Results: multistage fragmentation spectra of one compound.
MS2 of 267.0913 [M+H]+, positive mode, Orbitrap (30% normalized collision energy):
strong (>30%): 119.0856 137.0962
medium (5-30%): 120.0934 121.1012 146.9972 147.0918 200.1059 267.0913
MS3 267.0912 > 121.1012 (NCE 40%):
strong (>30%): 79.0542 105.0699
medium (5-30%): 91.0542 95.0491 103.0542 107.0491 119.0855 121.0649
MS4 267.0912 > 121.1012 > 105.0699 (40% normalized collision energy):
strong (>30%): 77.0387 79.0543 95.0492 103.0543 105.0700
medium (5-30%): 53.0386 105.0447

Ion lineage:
C11H15N4O2S+ -(C2H2N4O2S)-> C9H13+ -(CH4)-> C8H9+
Question: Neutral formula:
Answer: C11H14N4O2S
Question: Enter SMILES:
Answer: Cc1cc(C)c(S(=O)(=O)Nc2ncn[nH]2)c(C)c1
